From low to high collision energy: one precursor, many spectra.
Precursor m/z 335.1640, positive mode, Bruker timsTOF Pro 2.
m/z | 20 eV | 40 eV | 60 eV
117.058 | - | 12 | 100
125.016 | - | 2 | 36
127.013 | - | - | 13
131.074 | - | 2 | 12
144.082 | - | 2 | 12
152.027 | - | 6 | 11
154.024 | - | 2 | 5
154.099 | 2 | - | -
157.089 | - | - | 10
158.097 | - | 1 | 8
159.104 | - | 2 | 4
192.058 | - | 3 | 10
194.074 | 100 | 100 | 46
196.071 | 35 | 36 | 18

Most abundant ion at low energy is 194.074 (C11H13ClN+); at high energy it is 117.058 (C8H7N+).
Q: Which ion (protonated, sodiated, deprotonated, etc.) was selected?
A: [M+H]+
Q: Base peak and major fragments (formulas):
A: 194.074 C11H13ClN+; 152.027 C8H7ClN+; 144.082 C10H10N+; 131.074 C9H9N+; 125.016 C7H6Cl+; 117.058 C8H7N+
Q: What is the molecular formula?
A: C17H23ClN4O
Q: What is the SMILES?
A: O=C1NCC2CN(Cc3c(Cl)cccc3N3CCCC3)CCN12
Q: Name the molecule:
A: 7-{[2-chloro-6-(pyrrolidin-1-yl)phenyl]methyl}-octahydroimidazo[1,5-a]pyrazin-3-one
